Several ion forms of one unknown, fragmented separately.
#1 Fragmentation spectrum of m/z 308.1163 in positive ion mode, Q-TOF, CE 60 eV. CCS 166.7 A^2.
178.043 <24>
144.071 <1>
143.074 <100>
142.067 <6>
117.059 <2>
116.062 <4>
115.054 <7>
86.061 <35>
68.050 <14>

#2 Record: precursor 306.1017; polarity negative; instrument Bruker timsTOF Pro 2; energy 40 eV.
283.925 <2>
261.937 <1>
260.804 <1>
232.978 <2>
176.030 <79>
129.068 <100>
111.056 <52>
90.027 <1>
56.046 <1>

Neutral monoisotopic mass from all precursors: 307.1090 from 308.1163 as [M+H]+, 307.1090 from 306.1017 as [M-H]-.
1. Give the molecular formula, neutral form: C15H18ClN3O2
2. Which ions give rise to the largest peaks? from the [M+H]+ precursor, 178.043 C10H9ClN+; 143.074 C10H9N+; 115.054 C9H7+; 86.061 C4H8NO+; 68.050 C4H6N+
3. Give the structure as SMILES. O=C(NCCc1c[nH]c2ccc(Cl)cc12)C1CC(O)CN1
